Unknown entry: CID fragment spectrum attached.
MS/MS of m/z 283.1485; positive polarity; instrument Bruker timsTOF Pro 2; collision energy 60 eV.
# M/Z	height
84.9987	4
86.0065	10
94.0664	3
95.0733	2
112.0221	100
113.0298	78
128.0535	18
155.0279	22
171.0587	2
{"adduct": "[M+H]+", "precursor_ion": "C14H23N2O2S+", "fragments": "155.0279 C6H7N2OS+, 128.0535 C6H10NS+, 113.0298 C5H7NS+, 112.0221 C5H6NS+, 86.0065 C3H4NS+", "formula": "C14H22N2O2S", "rdbe": "5", "name": "2-(propan-2-yl)-N-(3-propyloxolan-3-yl)-1,3-thiazole-5-carboxamide", "smiles": "CCCC1(NC(=O)c2cnc(C(C)C)s2)CCOC1"}
